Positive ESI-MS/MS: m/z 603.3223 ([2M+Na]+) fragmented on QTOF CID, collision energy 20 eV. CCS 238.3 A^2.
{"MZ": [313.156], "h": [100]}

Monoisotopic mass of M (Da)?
290.1664
Best-fit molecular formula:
C13H26N2O3S
Key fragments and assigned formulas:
313.156 C13H26N2NaO3S+
